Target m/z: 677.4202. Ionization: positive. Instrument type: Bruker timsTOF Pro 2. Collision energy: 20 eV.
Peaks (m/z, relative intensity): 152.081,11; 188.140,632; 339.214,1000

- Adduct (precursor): [2M+H]+
- Which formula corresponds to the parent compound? C15H26N6O3
- Molecular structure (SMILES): CCc1cc(NC(=O)N2CCOC(CN(C)CC(N)=O)C2)n(C)n1
- Identity: 2-{[(carbamoylmethyl)(methyl)amino]methyl}-N-(3-ethyl-1-methyl-1H-pyrazol-5-yl)morpholine-4-carboxamide
